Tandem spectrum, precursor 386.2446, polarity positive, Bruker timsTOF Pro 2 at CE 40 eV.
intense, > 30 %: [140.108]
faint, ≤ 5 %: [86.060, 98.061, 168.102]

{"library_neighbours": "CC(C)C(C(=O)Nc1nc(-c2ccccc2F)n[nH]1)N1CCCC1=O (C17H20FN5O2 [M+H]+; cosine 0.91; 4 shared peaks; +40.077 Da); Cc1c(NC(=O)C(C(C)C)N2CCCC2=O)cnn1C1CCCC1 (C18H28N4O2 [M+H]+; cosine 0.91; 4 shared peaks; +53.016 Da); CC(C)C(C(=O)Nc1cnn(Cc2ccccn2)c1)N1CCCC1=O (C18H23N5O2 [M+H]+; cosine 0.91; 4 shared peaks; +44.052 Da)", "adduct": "[M+H]+", "candidate_formulas": "C22H31N3O3 (+2.0 ppm), C19H32F5NO (-8.0 ppm), C27H31NO (-8.4 ppm), C18H27N9O (+9.0 ppm); 44 CHNOPSFCl formulas within 10 ppm", "formula": "C22H31N3O3", "fragments": "140.108 C8H14NO+, 98.061 C5H8NO+, 86.060 C4H8NO+", "smiles": "Cc1ccccc1C(=O)NC1CCN(C(=O)C(C(C)C)N2CCCC2=O)CC1"}
